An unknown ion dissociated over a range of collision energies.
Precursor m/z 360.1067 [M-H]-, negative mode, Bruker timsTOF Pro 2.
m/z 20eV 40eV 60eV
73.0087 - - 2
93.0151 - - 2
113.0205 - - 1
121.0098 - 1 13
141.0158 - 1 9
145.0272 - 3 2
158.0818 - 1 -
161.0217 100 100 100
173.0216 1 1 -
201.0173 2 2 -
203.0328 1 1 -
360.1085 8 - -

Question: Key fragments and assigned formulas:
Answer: 161.0217 C7H4F3O-; 121.0098 C7H2FO-
Question: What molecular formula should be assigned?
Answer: C16H18F3NO5
Question: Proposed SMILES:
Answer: O=C(O)CN(C(=O)COc1cccc(C(F)(F)F)c1)C1CCOCC1
